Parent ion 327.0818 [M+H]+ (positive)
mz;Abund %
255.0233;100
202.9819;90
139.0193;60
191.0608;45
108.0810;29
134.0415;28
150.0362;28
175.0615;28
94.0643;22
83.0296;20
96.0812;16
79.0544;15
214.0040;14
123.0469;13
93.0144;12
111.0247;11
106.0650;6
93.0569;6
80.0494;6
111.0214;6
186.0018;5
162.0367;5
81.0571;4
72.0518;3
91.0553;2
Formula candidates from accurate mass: C14H15FN2O4S (+2.7 ppm), C16H13F3O4 (-6.3 ppm), C8H15ClF4N4O3 (-7.2 ppm); 88 CHNOPSFCl formulas within 10 ppm
Determine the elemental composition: C14H15FN2O4S
Annotate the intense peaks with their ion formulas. 255.0233 C10H8FN2O3S+; 202.9819 C7H4FO4S+; 139.0193 C7H4FO2+; 108.0810 C7H10N+; 94.0643 C6H8N+
What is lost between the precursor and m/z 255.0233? C4H8O
Identify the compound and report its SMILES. C(CC#N)N(CC1CC1)S(=O)(=O)c1ccc(C(=O)O)cc1F
Instrument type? Bruker timsTOF Pro 2
CE: 40 eV
Collision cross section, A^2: 174.0
